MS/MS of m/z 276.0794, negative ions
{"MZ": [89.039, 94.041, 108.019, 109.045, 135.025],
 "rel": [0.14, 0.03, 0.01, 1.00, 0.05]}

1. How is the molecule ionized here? [M-H]-
2. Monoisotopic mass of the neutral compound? 277.0863
3. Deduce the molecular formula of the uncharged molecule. C13H12FN3O3
4. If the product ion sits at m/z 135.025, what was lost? C5H7N3O2
5. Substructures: carboxylic acid, amide, benzene ring, pyrazole, aryl fluoride
6. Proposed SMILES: O=C(O)Cn1ccc(NC(=O)Cc2cccc(F)c2)n1
7. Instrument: Bruker timsTOF Pro 2
8. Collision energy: 60 eV
9. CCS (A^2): 172.7
